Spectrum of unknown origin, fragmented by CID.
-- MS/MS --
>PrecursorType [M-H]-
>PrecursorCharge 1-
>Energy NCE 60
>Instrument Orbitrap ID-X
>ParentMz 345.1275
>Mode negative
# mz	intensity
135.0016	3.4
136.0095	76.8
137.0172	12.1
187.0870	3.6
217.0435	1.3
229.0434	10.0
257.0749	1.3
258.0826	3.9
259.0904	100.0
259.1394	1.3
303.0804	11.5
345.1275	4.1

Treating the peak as [M-H]- leaves a neutral of 345.1275 + 1.0073 = 346.1348 Da.
formula_candidates=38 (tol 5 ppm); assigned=C18H22N2O3S; error=-1.0 ppm; rdbe=9
My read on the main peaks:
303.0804 C15H15N2O3S-, loss of propene (C3H6)
259.0904 C14H15N2OS-, loss of C4H6O2
258.0826 C14H14N2OS-, loss of C4H7O2
229.0434 C12H9N2OS-, loss of C6H12O2
137.0172 C6H5N2S-, loss of C12H16O3
136.0095 C6H4N2S-, loss of C12H17O3
135.0016 C6H3N2S-, loss of C12H18O3
Cleaved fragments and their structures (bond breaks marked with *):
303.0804 *OC(=O)c1sc(NC(=O)C2CC3CCC2C3)c(C#N)c1C
259.0904 *c1sc(NC(=O)C2CC3CCC2C3)c(C#N)c1C
258.0826 *c1sc(NC(=O)C2CC3CCC2C3)c(C#N)c1C
137.0172 *Nc1sc(*)c(C)c1C#N
What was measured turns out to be Cc1c(C(=O)OC(C)C)sc(NC(=O)C2CC3CCC2C3)c1C#N, i.e. C18H22N2O3S.
